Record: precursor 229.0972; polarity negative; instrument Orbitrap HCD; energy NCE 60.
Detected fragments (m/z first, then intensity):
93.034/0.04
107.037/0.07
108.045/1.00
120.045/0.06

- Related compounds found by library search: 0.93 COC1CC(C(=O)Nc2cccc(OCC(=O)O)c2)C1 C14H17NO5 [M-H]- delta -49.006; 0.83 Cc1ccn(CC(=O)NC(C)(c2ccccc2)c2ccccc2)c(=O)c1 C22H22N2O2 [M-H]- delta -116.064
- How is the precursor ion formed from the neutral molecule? [M-H]-
- Mass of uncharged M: 230.1055
- Suggest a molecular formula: C13H14N2O2
- Assign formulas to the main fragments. 120.045 C7H6NO-, 108.045 C6H6NO-, 107.037 C6H5NO-
- What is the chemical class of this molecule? Benzene and substituted derivatives / Diphenylmethanes
- Substructures: phenol, aniline nitrogen, benzene ring
- Proposed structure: Nc1ccc(O)c(Cc2cc(N)ccc2O)c1
- Name: 2,2'-Methylenebis(4-aminophenol)
